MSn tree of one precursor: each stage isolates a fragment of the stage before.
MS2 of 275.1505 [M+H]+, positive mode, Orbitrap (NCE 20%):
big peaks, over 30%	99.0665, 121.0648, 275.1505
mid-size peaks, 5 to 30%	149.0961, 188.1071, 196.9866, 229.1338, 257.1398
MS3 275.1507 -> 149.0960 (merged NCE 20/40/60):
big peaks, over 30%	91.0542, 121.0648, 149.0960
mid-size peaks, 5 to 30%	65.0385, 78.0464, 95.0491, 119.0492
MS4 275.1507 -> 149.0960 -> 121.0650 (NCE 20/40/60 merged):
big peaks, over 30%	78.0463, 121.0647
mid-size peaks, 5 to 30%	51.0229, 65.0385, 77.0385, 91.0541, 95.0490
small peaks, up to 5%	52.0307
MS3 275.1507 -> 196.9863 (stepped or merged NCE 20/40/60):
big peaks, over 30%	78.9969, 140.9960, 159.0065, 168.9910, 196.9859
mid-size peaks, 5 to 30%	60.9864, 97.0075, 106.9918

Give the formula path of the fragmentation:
C14H19N4O2+ -(C4H6N4O)-> C10H13O+ -(C2H4)-> C8H9O+
Formula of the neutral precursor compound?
C14H18N4O2
SMILES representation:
c1cc(OC)ccc1CC(C)C(=O)Nc1cn(C)nn1
